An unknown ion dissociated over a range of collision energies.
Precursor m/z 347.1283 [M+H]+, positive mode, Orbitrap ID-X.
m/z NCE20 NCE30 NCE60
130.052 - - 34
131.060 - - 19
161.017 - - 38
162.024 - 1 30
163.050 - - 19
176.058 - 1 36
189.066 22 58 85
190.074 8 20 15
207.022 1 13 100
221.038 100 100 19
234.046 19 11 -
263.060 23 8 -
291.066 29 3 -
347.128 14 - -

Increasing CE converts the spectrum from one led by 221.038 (C10H9N2O2S+) to one led by 207.022 (C9H7N2O2S+).
1. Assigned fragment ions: 291.066 C11H11N6O2S+; 221.038 C10H9N2O2S+; 207.022 C9H7N2O2S+; 190.074 C10H10N2O2+; 189.066 C10H9N2O2+; 176.058 C9H8N2O2+; 163.050 C8H7N2O2+; 162.024 C8H6N2S+
2. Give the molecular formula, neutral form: C15H18N6O2S
3. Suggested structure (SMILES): COC(=O)c1cccn2cc(CSc3nnnn3C(C)(C)C)nc12
